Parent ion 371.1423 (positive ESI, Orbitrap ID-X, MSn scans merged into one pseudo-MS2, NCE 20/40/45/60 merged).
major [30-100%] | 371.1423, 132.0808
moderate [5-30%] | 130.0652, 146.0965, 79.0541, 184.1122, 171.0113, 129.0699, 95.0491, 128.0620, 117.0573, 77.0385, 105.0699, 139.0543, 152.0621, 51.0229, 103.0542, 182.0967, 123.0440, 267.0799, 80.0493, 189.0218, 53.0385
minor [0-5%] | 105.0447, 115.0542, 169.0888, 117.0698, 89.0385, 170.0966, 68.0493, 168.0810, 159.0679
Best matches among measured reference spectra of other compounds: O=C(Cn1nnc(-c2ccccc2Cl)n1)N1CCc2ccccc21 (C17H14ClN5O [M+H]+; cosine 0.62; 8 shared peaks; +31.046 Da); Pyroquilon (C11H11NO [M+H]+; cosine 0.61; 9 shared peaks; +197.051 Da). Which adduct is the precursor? [M+H]+. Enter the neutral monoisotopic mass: 370.1351. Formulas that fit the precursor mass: C20H22N2O3S (-0.2 ppm), C23H18F4 (+1.5 ppm), C11H23ClN6O6 (-4.7 ppm); 52 CHNOPSFCl formulas within 5 ppm. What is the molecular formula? C20H22N2O3S. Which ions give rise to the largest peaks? 146.0965 C10H12N+; 132.0808 C9H10N+; 130.0652 C9H8N+. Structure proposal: COc1ccccc1S(=O)(=O)NCC#CCN1CCc2ccccc2C1.
